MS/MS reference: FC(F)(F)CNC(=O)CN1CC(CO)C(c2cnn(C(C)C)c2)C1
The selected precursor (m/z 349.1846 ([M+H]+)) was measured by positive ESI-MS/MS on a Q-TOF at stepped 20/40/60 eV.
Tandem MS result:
81.045,9 C4H5N2+|94.065,3 C6H8N+|107.061,6 C6H7N2+|112.037,11 C3H5F3N+|119.060,3 C7H7N2+|121.076,11 C7H9N2+|123.092,7 C7H11N2+|133.076,6 C8H9N2+|139.087,8 C7H11N2O+|149.108,3 C9H13N2+|163.123,2 C10H15N2+|166.135,3|169.059,10 C5H8F3N2O+|181.134,14|222.160,17 C12H20N3O+|349.186,100 C15H24F3N4O2+
Collision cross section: 186.8
